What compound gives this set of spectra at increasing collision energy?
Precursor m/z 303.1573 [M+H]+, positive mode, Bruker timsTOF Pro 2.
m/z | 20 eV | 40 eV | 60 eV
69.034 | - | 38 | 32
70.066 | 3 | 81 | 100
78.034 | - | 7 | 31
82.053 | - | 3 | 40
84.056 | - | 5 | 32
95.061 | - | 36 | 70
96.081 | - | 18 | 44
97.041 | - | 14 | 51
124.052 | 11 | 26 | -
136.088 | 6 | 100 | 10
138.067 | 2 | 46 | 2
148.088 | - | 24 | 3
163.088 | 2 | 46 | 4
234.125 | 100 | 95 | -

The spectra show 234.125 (C12H16N3O2+) as the strongest signal at low energy, with 70.066 (C4H8N+) taking its place at high energy.
FRAGMENTS	234.125 C12H16N3O2+; 163.088 C9H11N2O+; 148.088 C8H10N3+; 138.067 C6H8N3O+; 136.088 C7H10N3+; 124.052 C5H6N3O+; 97.041 C4H5N2O+; 96.081 C6H10N+
FORMULA	C14H18N6O2
SMILES	O=C(CCn1ccnn1)N1CCCC1c1noc(C2CC2)n1
NAME	1-[2-(5-cyclopropyl-1,2,4-oxadiazol-3-yl)pyrrolidin-1-yl]-3-(1H-1,2,3-triazol-1-yl)propan-1-one
